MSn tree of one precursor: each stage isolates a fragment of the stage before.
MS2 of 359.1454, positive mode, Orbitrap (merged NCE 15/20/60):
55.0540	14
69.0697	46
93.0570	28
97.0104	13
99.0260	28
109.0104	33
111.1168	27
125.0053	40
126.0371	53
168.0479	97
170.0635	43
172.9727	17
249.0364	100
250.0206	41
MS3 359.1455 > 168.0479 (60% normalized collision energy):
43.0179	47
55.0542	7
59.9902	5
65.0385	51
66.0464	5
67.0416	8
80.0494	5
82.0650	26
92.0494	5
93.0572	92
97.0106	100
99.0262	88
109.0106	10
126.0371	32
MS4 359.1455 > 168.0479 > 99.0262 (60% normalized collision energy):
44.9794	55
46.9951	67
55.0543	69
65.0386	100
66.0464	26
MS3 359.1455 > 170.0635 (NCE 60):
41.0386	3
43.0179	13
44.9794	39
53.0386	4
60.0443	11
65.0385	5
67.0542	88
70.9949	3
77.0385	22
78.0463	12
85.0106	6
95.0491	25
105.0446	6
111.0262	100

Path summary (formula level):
C16H27N2O3S2+ -(C8H17NO2S)-> C8H10NOS+ -(C3H3NO)-> C5H7S+
C16H27N2O3S2+ -(C8H15NO2S)-> C8H12NOS+
1. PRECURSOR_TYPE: [M+H]+
2. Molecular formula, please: C16H26N2O3S2
3. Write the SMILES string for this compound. C1CCCCCCC1NS(=O)(=O)c1ccc(CCNC(C)=O)s1
